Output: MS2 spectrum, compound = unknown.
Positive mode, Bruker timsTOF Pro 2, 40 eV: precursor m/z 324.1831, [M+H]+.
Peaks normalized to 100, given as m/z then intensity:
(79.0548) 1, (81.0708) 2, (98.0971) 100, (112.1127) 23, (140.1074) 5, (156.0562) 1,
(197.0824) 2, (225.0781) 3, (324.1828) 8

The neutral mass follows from [M+H]+ as 324.1831 - 1.0073 = 323.1758 Da.
Mass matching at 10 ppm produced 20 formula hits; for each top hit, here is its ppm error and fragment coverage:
C16H26N3O2P -1.4 ppm, 99%
C18H21N5O +3.8 ppm, 100%
C17H25NO5 +7.9 ppm, 99%
Explained-intensity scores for C18H21N5O and C17H25NO5 are indistinguishable; the molecular formula is C18H21N5O (+3.8 ppm, RDBE 11).
Product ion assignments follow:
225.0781 C12H9N4O+, loss of C6H13N
140.1074 C8H14NO+, loss of C10H8N4
112.1127 C7H14N+, loss of C11H8N4O
98.0971 C6H12N+, loss of C12H10N4O
Likely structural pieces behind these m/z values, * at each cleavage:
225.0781 *C(=O)Cn1c(C)nnc1-c1cccc(C#N)c1
140.1074 *CC(=O)N1CCCCCC1
98.0971 *N1CCCCCC1
The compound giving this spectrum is 3-{4-[2-(azepan-1-yl)-2-oxoethyl]-5-methyl-4H-1,2,4-triazol-3-yl}benzonitrile, C18H21N5O, SMILES Cc1nnc(-c2cccc(C#N)c2)n1CC(=O)N1CCCCCC1.
